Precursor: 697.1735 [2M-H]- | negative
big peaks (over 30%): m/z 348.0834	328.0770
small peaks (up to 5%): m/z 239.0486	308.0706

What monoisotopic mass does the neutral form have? 349.0908
Elemental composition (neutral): C13H17F2N3O4S
Which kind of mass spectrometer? Bruker timsTOF Pro 2
Energy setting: 40 eV
Collision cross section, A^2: 248.7
